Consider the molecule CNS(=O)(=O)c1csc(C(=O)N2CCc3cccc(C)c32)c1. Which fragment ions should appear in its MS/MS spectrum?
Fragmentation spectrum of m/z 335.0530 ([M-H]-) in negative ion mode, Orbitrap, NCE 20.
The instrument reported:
<peaks>
64.9698 / 17%
91.9807 / 60%
93.9964 / 3%
175.9841 / 5%
242.0641 / 31%
271.0905 / 5%
287.0857 / 5%
335.0528 / 100%
</peaks>
